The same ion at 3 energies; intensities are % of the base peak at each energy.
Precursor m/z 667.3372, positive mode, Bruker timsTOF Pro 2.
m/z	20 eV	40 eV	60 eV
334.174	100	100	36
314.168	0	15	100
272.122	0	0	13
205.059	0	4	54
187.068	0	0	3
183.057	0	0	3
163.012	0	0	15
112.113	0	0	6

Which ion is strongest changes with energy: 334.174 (C15H23F3N3O2+) at the low end, 314.168 (C15H22F2N3O2+) at the high end.
ADDUCT: [2M+H]+
FRAGMENTS: 334.174 C15H23F3N3O2+, 314.168 C15H22F2N3O2+, 205.059 C8H8F3N2O+
FORMULA: C15H22F3N3O2
SMILES: N1(C(=O)c2cnn(C(C)C)c2C(F)(F)F)CCC(C)(CO)CC1
